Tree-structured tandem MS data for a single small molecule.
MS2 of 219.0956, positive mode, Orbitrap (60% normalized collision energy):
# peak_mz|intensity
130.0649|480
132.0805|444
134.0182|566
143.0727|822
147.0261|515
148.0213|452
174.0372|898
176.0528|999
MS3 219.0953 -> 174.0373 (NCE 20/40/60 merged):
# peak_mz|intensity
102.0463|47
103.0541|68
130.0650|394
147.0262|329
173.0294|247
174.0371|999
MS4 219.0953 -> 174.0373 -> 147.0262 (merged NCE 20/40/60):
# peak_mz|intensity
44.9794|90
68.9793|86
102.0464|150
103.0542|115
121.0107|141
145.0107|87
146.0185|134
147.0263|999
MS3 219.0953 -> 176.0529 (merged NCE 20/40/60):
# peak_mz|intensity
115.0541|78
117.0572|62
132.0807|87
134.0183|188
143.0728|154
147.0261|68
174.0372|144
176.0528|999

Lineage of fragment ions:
C12H15N2S+ -(C2H7N)-> C10H8NS+ -(CHN)-> C9H7S+
C12H15N2S+ -(C2H5N)-> C10H10NS+
adduct: [M+H]+
formula: C12H14N2S
smiles: c1cc(N2CCNCC2)c2ccsc2c1
name: 1-(Benzo[b]thiophen-4-yl)piperazine
